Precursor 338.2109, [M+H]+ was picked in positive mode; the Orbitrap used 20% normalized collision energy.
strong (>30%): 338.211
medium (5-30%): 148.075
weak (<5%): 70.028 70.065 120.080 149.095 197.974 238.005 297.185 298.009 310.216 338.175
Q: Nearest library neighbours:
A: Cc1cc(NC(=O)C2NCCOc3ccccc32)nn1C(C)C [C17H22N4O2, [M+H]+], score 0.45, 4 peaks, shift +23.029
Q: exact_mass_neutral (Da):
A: 337.2042
Q: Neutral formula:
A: C22H27NO2
